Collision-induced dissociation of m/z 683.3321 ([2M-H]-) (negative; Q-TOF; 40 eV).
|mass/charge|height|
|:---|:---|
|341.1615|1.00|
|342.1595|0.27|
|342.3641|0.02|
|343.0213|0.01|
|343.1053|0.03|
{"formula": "C18H22N4O3", "fragments": "341.1615 C18H21N4O3-"}
